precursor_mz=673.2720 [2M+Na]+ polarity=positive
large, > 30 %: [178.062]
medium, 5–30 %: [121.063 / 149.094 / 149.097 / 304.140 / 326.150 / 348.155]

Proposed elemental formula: C18H19N3O3
Structural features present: ester; methoxy; benzene ring; pyridine; imidazole
Proposed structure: COc1ccccc1CC(C)OC(=O)c1cnc2c(c1)ncn2C
Instrument: Bruker timsTOF Pro 2
Collision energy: 60 eV
Collision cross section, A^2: 246.2
